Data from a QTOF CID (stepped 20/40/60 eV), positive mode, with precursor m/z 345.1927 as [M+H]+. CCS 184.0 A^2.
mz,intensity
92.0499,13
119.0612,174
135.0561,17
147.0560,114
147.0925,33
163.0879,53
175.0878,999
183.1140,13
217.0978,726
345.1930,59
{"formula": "C18H24N4O3", "name": "1-[3-(2,2-dimethyl-3-oxopiperazin-1-yl)-3-oxopropyl]-3-ethyl-2,3-dihydro-1H-1,3-benzodiazol-2-one", "smiles": "CCn1c(=O)n(CCC(=O)N2CCNC(=O)C2(C)C)c2ccccc21"}
